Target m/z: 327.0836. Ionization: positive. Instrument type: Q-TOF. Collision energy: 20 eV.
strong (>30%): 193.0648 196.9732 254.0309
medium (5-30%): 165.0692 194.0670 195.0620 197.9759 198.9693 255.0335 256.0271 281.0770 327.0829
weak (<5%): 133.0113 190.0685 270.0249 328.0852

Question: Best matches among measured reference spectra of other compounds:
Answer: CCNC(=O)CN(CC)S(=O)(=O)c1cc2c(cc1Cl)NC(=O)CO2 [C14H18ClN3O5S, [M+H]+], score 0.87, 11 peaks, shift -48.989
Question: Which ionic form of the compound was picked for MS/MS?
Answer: [M+H]+
Question: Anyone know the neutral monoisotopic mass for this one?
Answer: 326.0759
Question: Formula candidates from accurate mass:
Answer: C14H18N2O3S2 (+1.3 ppm), C16H17Cl2FN2 (+3.2 ppm), C9H19ClN6OS2 (+4.0 ppm), C10H17F2N4O2PS (-4.5 ppm); 83 CHNOPSFCl formulas within 10 ppm
Question: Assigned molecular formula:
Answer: C14H18N2O3S2
Question: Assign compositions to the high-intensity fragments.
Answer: 281.0770 C13H17N2OS2+, 270.0249 C11H12NO3S2+, 254.0309 C11H12NO2S2+, 196.9732 C8H5O2S2+, 165.0692 C5H13N2O2S+
Question: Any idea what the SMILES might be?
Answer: c1c(S(=O)(=O)NC(CC)C(=O)N(C)C)sc2ccccc12
